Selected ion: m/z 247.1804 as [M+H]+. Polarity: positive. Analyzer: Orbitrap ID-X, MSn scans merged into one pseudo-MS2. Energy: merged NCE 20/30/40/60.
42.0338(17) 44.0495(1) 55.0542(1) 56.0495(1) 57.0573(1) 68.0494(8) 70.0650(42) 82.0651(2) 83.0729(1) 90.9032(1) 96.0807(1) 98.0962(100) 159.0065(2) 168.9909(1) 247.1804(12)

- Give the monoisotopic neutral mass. 246.1732
- Formula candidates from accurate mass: C15H22N2O (-0.4 ppm)
- Neutral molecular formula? C15H22N2O
- Give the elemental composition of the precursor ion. C15H23N2O+
- Assign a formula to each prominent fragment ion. 98.0962 C6H12N+, 70.0650 C4H8N+, 68.0494 C4H6N+, 42.0338 C2H4N+
- Does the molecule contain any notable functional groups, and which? amide; tertiary amine; benzene ring; piperidine
- Title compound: mepivacaine
- Putative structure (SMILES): Cc1cccc(C)c1NC(=O)C1CCCCN1C
